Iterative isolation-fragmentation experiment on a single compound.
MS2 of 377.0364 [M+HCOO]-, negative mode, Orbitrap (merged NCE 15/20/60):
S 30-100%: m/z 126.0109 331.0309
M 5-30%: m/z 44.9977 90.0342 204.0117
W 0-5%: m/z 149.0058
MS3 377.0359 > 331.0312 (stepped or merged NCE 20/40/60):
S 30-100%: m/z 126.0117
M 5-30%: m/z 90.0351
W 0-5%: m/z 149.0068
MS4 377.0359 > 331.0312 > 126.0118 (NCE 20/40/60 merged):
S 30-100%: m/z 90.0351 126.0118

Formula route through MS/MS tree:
C17H14ClN2O4S- -(CH2O2)-> C16H12ClN2O2S- -(C10H7NO2S)-> C6H5ClN-
formula: C16H13ClN2O2S
smiles: O=C(NCc1cc(-c2ccco2)cs1)Nc1ccccc1Cl
